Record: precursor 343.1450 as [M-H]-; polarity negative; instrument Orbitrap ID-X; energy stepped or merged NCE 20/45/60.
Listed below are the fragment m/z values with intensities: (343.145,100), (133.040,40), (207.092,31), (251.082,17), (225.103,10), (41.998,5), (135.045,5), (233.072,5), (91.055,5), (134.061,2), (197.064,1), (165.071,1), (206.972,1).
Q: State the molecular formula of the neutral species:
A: C22H20N2O2
Q: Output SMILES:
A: Cc1ccccc1C(=O)Nc1ccccc1NC(=O)c1ccccc1C
Q: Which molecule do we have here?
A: 2-methyl-N-{2-[(2-methylbenzoyl)amino]phenyl}benzamide
